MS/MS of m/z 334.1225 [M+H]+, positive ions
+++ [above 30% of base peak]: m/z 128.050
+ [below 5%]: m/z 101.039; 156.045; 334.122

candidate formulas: C16H17ClFN5 (-1.3 ppm), C16H19N3O3S (+1.5 ppm), C15H21ClFNO4 (+2.7 ppm), C11H26Cl2N3O2P (+3.8 ppm), C9H20FN3O9 (-9.4 ppm); 66 CHNOPSFCl formulas within 10 ppm
formula: C16H19N3O3S
groups: amide, sulfonamide, benzene ring, pyridine, piperazine
smiles: CC1CN(C(=O)c2nccc3ccccc23)CCN1S(C)(=O)=O
instrument: Bruker timsTOF Pro 2
collision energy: 40 eV
ccs: 169.2
